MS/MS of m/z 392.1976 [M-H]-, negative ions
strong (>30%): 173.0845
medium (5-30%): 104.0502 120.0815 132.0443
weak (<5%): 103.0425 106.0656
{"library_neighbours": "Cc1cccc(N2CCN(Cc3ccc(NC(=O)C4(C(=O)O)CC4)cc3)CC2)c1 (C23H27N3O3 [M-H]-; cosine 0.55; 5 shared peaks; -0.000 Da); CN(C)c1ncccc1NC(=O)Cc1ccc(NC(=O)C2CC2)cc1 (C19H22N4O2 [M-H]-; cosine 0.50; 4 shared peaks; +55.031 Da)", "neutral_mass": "393.2052", "formula": "C23H27N3O3", "groups": "carboxylic acid; amide; tertiary amine; aniline nitrogen; benzene ring; piperazine", "name": "rac-(1R,2R)-2-[(4-{[4-(3-methylphenyl)piperazin-1-yl]methyl}phenyl)carbamoyl]cyclopropane-1-carboxylic acid", "smiles": "Cc1cccc(N2CCN(Cc3ccc(NC(=O)C4CC4C(=O)O)cc3)CC2)c1", "instrument": "Bruker timsTOF Pro 2", "collision_energy": "60 eV", "ccs": "226.6"}
